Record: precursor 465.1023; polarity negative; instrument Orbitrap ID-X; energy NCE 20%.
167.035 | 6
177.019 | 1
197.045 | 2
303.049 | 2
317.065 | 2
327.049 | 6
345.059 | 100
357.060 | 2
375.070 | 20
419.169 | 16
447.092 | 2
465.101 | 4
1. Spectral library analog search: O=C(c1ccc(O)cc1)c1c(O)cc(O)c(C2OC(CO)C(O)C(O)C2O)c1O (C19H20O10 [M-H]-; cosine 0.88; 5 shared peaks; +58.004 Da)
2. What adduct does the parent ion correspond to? [M-H]-
3. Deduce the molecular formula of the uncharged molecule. C21H22O12
4. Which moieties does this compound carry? ketone; phenol; alcohol; benzene ring
5. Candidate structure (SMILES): O=C1c2c(cc(O)c(C3OC(CO)C(O)C(O)C3O)c2O)OC(c2ccc(O)c(O)c2)C1O
6. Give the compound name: Ulmoside A
